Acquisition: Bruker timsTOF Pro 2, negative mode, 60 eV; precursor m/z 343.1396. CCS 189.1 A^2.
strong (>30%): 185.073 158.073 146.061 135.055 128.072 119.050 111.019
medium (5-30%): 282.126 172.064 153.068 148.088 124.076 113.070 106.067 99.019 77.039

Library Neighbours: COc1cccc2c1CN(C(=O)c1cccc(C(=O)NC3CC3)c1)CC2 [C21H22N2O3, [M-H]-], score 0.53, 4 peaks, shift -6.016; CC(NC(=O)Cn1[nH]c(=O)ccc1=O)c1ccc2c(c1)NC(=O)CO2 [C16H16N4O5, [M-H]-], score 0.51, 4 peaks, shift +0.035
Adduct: [M-H]-
Formula: C17H20N4O4
Smiles: c1ccc(C(=O)N2CCCC2(C)C(=O)NCCc2nc(=O)o[nH]2)cc1
